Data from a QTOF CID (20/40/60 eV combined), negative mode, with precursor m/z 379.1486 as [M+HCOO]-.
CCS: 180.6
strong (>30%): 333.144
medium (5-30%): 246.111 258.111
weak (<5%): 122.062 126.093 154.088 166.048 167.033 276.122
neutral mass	334.1504
fragments	333.144 C15H20F3N2O3-; 258.111 C13H15F3NO-; 246.111 C12H15F3NO-
formula	C15H21F3N2O3
rdbe	5
smiles	CNC(=O)C12CCOCC1CN(C(=O)C1(C(F)(F)F)CCC1)C2
name	(3aR,7aR)-N-methyl-2-[1-(trifluoromethyl)cyclobutanecarbonyl]-octahydropyrano[3,4-c]pyrrole-7a-carboxamide
